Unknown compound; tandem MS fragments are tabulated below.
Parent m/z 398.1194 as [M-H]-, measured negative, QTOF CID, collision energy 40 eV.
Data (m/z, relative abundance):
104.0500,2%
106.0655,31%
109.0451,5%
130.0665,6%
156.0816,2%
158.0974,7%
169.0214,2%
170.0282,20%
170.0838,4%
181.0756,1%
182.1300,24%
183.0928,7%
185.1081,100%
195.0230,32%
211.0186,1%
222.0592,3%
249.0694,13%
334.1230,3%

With [M-H]- as the ion type, we get M = 398.1194 + 1.0073 = 399.1267.
Of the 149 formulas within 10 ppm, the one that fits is C17H22FN3O5S (+0.6 ppm, RDBE 8).
Peak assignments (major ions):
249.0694 C12H13N2O2S-, loss of C5H8FNO3
182.1300 C9H16N3O-, loss of C8H5FO4S
170.0282 C7H8NO2S-, loss of C10H13FN2O3
109.0451 C7H6F-, loss of C10H15N3O5S
106.0655 C7H8N-, loss of C10H13FN2O5S
Correct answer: Cc1cc(C(=O)O)c(F)c(S(=O)(=O)N2CCC3C(C2)NC(=O)N3C(C)C)c1 with formula C17H22FN3O5S
